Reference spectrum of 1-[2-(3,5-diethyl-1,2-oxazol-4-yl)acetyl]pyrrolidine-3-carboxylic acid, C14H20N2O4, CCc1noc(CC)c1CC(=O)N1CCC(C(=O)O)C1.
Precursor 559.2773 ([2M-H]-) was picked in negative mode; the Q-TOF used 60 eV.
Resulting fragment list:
s (over 30%): 114.0554
m (5 to 30%): 279.1348,83.0500
w (up to 5%): 235.1452,81.0343
